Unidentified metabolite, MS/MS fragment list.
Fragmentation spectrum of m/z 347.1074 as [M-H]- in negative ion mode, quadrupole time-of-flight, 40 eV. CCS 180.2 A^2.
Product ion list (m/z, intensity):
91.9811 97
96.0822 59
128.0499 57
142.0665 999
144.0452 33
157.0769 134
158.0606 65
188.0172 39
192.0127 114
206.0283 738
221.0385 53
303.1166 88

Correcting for [M-H]-, the parent compound comes out at 347.1074 + 1.0073 = 348.1147 Da.
90 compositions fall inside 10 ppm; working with C17H20N2O4S (+0.9 ppm; RDBE 9).
My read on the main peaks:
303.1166 C16H19N2O2S-, loss of carbon dioxide (CO2)
221.0385 C10H9N2O2S-, loss of C7H10O2
206.0283 C10H8NO2S-, loss of C7H11NO2
192.0127 C9H6NO2S-, loss of C8H13NO2
188.0172 C10H6NOS-, loss of C7H13NO3
142.0665 C10H8N-, loss of C7H11NO4S
128.0499 C9H6N-, loss of C8H13NO4S
96.0822 C6H10N-, loss of C11H9NO4S
91.9811 CH2NO2S-, loss of C16H17NO2
Likely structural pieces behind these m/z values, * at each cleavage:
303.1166 *C1CCN(S(=O)(=O)c2c(C)ccc3cccnc23)C1CC
221.0385 *N(*)S(=O)(=O)c1c(C)ccc2cccnc12
206.0283 *S(=O)(=O)c1c(C)ccc2cccnc12
192.0127 *c1ccc2cccnc2c1S(*)(=O)=O
With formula C17H20N2O4S, the structure that explains the spectrum is CCC1C(C(=O)O)CCN1S(=O)(=O)c1c(C)ccc2cccnc12.
